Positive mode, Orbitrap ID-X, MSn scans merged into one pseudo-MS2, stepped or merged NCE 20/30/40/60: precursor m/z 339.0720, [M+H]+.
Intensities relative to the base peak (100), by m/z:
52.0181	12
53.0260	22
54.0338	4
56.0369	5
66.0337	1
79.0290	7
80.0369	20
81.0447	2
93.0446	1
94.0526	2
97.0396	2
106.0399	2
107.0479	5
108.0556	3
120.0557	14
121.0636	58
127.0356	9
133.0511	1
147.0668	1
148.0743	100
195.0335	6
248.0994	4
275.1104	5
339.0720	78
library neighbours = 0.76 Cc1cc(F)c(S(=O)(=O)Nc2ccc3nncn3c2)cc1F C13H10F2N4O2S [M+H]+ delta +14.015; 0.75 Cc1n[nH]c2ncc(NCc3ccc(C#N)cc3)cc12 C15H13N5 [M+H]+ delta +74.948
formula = C14H12F2N4O2S
fragments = 148.0743 C7H8N4+; 127.0356 C7H5F2+; 120.0557 C6H6N3+
rdbe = 10
groups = sulfonamide, benzene ring, pyrazole, pyrimidine, aryl fluoride
smiles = Cc1cc2ncc(NS(=O)(=O)Cc3cc(F)ccc3F)cn2n1
